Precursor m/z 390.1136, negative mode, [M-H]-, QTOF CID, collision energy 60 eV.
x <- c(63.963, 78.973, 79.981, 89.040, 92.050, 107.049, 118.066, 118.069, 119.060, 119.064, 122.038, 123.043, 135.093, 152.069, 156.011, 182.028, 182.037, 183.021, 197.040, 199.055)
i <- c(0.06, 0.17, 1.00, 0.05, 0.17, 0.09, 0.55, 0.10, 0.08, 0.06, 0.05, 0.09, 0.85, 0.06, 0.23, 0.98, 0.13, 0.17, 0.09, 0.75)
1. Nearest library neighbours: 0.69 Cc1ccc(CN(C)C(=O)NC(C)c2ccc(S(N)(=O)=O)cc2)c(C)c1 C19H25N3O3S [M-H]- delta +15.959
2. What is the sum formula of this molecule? C18H21N3O5S
3. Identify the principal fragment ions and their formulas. 182.028 C8H8NO2S-; 156.011 C6H6NO2S-; 135.093 C8H11N2-; 123.043 C7H7O2-; 118.066 C8H8N-; 107.049 C7H7O-; 79.981 H2NO2S-; 78.973 HNO2S-
4. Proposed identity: 3-[2-(1,3-dioxaindan-5-yl)ethyl]-1-[1-(3-sulfamoylphenyl)ethyl]urea
5. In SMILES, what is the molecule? CC(NC(=O)NCCc1ccc2c(c1)OCO2)c1cccc(S(N)(=O)=O)c1
